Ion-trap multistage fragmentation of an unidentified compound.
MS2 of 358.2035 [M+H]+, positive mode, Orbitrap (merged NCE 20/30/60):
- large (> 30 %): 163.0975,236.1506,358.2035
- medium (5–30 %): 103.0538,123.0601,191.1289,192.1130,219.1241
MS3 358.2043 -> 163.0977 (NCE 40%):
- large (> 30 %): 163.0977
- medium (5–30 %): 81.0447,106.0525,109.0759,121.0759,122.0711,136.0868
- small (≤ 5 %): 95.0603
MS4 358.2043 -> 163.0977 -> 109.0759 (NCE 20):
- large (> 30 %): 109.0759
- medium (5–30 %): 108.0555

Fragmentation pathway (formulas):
C19H25FN5O+ -(C11H14FNO)-> C8H11N4+ -(C2H2N2)-> C6H9N2+
Formula: C19H24FN5O
Smiles: Cc1nc(C(N)=O)nc(N2CCC(NC(C)c3ccccc3F)C2)c1C
